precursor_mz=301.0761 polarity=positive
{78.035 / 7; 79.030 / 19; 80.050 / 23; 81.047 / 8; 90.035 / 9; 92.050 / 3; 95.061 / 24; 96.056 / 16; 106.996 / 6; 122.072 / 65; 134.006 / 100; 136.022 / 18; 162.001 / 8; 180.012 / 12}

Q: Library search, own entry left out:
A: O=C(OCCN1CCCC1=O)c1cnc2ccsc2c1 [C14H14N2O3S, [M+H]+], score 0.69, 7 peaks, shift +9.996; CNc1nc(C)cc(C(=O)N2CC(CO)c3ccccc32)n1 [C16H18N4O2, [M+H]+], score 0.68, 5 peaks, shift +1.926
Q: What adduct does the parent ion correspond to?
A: [M+H]+
Q: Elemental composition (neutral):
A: C14H12N4O2S
Q: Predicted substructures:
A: ester; pyridine; thiophene; pyrimidine
Q: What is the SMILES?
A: C(CNc1ncccn1)OC(=O)c1cnc2ccsc2c1
Q: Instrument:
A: Bruker timsTOF Pro 2
Q: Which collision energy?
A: 60 eV
Q: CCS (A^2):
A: 170.3
